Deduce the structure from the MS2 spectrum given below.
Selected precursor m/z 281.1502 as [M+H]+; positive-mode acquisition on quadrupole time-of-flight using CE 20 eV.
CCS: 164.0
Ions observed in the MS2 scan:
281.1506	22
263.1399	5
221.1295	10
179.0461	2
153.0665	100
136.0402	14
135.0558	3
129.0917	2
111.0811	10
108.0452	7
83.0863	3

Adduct [M+H]+ -> M = 281.1502 - 1.0073 = 280.1429 Da
How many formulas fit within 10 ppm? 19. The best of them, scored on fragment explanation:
C14H20N2O4 +2.2 ppm, 100%
C9H21ClN6O2 +5.3 ppm, 21%
C8H21N6O3P +5.9 ppm, 19%
Looks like C14H20N2O4 is the answer: fragments fit, +2.2 ppm, RDBE 6.
Observed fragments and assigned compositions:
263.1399 C14H19N2O3+, loss of water (H2O)
221.1295 C12H17N2O2+, loss of acetic acid (C2H4O2)
153.0665 C7H9N2O2+, loss of C7H12O2
136.0402 C7H6NO2+, loss of C7H15NO2
111.0811 C7H11O+, loss of C7H10N2O3
108.0452 C6H6NO+, loss of C8H15NO3
Give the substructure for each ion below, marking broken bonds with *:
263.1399 *C(=O)CC(C)(NC(=O)c1cc(OC)ccn1)C(C)C
221.1295 *C(C)(NC(=O)c1cc(OC)ccn1)C(C)C
153.0665 *NC(=O)c1cc(OC)ccn1
136.0402 *C(=O)c1cc(OC)ccn1
Pretty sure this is 3-[(4-methoxypyridin-2-yl)formamido]-3,4-dimethylpentanoic acid, C14H20N2O4, SMILES COc1ccnc(C(=O)NC(C)(CC(=O)O)C(C)C)c1.
